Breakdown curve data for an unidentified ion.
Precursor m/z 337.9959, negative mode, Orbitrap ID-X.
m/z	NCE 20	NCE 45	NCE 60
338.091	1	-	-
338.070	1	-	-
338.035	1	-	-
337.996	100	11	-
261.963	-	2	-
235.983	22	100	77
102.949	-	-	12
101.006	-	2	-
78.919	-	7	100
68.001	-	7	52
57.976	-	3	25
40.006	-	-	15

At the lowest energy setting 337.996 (C13H13BrN3OS-) is the base peak; at the highest, 78.919 (Br-) is.
Which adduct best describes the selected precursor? [M-H]-. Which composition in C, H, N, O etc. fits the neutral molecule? C13H14BrN3OS. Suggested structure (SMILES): c1cc(C(C)=NNC2=NC(=O)C(CC)S2)ccc1Br.
